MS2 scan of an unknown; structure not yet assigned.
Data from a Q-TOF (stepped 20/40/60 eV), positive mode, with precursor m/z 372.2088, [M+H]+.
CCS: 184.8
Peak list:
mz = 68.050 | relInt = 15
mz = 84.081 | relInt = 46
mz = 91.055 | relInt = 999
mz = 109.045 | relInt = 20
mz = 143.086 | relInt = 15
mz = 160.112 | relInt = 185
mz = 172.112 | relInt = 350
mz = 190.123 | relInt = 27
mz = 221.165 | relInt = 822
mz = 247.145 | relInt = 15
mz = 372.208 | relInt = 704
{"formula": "C21H26FN3O2", "smiles": "CN(CC1(O)CCN(Cc2ccccc2)C1)C(=O)NCc1cccc(F)c1"}
